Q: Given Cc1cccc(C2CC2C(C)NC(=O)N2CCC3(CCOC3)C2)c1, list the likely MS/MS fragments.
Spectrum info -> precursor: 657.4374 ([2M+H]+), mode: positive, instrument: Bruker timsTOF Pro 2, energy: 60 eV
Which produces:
Tall [above 30% of base peak] at m/z 159.118 154.087.
Medium [5-30%] at m/z 329.222 197.129 171.115 126.055 111.081 93.070.
Short [below 5%] at m/z 144.095 136.077 131.086 128.108 126.092 124.076 117.070 105.070 97.065 83.086 81.070.
CCS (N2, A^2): 265.5
